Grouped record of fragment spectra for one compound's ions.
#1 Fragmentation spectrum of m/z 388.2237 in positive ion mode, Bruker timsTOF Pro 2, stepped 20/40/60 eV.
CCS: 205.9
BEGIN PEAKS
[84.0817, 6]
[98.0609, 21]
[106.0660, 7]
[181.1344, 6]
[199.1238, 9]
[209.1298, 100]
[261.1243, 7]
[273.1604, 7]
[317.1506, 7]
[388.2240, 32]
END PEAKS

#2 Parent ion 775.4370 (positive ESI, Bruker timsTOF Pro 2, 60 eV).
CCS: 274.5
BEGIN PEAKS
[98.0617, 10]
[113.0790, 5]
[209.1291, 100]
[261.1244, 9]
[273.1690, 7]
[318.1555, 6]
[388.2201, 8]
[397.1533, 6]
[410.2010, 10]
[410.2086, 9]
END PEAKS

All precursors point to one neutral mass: 387.2164 from 388.2237 as [M+H]+; 387.2149 from 775.4370 as [2M+H]+.
Q: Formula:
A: C21H29N3O4
Q: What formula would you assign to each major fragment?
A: from the [M+H]+ precursor, 317.1506 C17H21N2O4+; 273.1604 C16H21N2O2+; 209.1298 C11H17N2O2+; 199.1238 C13H15N2+; 98.0609 C5H8NO+
Q: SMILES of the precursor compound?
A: CC(Cc1ccc(NC(=O)C2CCCN(C(=O)N3CCCC3)C2)cc1)C(=O)O
